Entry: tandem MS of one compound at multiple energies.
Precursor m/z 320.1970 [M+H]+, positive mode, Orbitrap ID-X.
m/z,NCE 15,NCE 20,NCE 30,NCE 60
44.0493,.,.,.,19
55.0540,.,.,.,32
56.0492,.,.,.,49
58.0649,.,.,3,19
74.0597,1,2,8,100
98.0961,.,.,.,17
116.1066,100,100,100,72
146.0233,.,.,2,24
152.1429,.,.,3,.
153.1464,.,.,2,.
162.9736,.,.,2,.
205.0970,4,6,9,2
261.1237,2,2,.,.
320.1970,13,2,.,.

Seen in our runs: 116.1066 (C6H14NO+) tops the low-energy scan, 74.0597 (C3H8NO+) tops the high-energy scan.
- Elemental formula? C17H25N3O3
- Elucidated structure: CCCNC(=O)c1cccc(NC(=O)N2CCOCC(C)C2)c1
